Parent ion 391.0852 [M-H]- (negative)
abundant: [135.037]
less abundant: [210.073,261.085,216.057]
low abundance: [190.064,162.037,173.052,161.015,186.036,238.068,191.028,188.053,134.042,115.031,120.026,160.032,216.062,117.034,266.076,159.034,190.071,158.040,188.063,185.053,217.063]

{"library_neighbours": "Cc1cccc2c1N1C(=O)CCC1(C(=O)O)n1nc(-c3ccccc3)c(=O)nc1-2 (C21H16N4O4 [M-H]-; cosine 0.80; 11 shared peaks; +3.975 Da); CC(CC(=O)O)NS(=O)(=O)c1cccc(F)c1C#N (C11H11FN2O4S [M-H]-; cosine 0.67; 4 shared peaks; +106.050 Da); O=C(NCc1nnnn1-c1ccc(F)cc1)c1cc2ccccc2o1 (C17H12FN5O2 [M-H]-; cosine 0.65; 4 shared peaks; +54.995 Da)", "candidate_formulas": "C20H13FN4O4 (+1.0 ppm), C18H21ClF3O2P (+1.3 ppm), C14H17N8O2PS (-2.0 ppm), C15H28Cl2FO2PS (+4.1 ppm), C11H18F6O8 (+4.8 ppm); 185 CHNOPSFCl formulas within 10 ppm", "formula": "C20H13FN4O4", "smiles": "C12(C(=O)O)CCC(=O)N1c1ccc(F)cc1-c1nc(=O)c(-c3ccccc3)nn12", "instrument": "Bruker timsTOF Pro 2", "collision_energy": "60 eV", "ccs": "253.8"}
